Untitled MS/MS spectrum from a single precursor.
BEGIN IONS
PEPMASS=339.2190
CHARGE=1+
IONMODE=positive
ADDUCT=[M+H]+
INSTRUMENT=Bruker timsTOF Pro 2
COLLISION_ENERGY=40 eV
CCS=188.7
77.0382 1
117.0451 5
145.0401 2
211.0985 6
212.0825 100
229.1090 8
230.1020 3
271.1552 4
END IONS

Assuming [M+H]+, what neutral mass results? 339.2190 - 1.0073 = 338.2117 Da.
Candidate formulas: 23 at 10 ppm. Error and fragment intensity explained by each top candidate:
C12H28ClFN8 +2.3 ppm, 86%
C20H26N4O +3.1 ppm, 94%
C16H31FO6 +3.7 ppm, 11%
C10H24F2N10O +4.3 ppm, 92%
Tie-break: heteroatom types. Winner C20H26N4O (+3.1 ppm, RDBE 10); runner-up C10H24F2N10O needs more element kinds.
Consistent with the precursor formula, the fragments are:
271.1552 C15H19N4O+, loss of C5H8
229.1090 C12H13N4O+, loss of C8H14
212.0825 C12H10N3O+, loss of C8H17N
211.0985 C12H11N4+, loss of C8H16O
Candidate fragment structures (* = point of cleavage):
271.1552 *N(C(=O)c1nc(C2CC2)n(-c2ccccc2)n1)C(C)C
229.1090 *c1nc(C(=O)N(*)C(C)C)nn1-c1ccccc1
212.0825 *C(=O)c1nc(C2CC2)n(-c2ccccc2)n1
Best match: CC1CC1CN(C(=O)c1nc(C2CC2)n(-c2ccccc2)n1)C(C)C [C20H26N4O]
